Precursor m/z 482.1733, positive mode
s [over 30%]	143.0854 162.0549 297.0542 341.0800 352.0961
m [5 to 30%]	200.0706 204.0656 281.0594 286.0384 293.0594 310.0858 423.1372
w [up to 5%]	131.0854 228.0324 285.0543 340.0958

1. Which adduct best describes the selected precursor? [M+H]+
2. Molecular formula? C25H27N3O5S
3. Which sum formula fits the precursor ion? C25H28N3O5S+
4. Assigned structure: CCc1noc(NC(C)=O)c1-c1ccc(OC)c(S(=O)(=O)N2CC=C(c3ccccc3)CC2)c1
5. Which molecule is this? N-(3-ETHYL-4-{4-METHOXY-3-[(4-PHENYL-1,2,3,6-TETRAHYDROPYRIDIN-1-YL)SULFONYL]PHENYL}-1,2-OXAZOL-5-YL)ACETAMIDE
6. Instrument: Orbitrap ID-X
7. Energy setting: NCE 20%
